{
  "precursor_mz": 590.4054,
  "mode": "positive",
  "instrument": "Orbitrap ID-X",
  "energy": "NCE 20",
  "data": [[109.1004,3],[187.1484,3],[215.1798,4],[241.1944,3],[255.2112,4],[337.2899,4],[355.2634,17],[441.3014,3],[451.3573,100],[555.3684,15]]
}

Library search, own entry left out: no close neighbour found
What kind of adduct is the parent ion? [M+NH4]+
Possible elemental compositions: C34H52O7 (+0.5 ppm), C21H53N10O4PS (+1.1 ppm), C24H50F2N6O7 (+1.2 ppm), C31H53FO8 (-1.5 ppm), C26H50FN8O3P (-2.1 ppm); 85 CHNOPSFCl formulas within 5 ppm
What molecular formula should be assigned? C34H52O7
Biosynthetic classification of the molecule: Terpenoids / Triterpenoids / Lanostane, Tirucallane and Euphane triterpenoids
Structural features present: carboxylic acid, ester, alcohol, steroid-type tetracycle
Resolved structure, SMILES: C=C(CCC(C)C1CCC2(C)C3=C(CC(O)C12C)C1(C)CCC(OC(=O)CC(=O)O)C(C)(C)C1CC3)C(C)C(=O)O
